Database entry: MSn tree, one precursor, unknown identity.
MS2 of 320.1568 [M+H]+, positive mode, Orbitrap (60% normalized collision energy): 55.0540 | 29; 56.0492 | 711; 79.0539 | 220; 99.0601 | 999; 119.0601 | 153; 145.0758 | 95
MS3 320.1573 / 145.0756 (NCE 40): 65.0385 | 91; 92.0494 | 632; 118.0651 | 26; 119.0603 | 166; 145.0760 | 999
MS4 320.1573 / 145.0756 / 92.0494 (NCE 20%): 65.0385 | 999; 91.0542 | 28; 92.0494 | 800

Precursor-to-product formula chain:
C17H20F2N3O+, minus C8H11F2NO gives C9H9N2+, minus C3H3N gives C6H6N+
Candidate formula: C17H19F2N3O
Putative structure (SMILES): O=C(C1CCC(F)(F)CC1)N1CC(n2cnc3ccccc32)C1
